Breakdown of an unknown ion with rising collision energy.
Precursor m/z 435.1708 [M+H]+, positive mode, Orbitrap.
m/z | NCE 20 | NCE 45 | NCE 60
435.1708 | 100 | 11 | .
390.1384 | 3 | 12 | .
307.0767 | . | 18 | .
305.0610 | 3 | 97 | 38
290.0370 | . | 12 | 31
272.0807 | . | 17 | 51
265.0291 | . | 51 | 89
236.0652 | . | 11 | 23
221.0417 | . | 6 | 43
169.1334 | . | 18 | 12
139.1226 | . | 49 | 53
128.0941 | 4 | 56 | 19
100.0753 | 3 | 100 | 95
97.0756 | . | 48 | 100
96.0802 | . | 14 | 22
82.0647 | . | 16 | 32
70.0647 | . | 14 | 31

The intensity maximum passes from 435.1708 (C23H26F3N2OS+) at low energy to 97.0756 (C5H9N2+) at high energy.
Question: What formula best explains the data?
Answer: C23H25F3N2OS
Question: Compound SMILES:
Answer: OCCN1CCN(CCC=C2c3ccccc3Sc3ccc(C(F)(F)F)cc32)CC1
Question: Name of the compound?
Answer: Flupenthixol
